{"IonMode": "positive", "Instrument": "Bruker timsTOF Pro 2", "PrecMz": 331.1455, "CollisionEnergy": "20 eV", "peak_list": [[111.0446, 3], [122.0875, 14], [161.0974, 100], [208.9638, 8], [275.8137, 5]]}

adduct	[M+H]+
formula	C18H19FN2O3
smiles	c1cc(OC)ccc1C(NC(=O)Cn1cc(F)ccc1=O)C1CC1
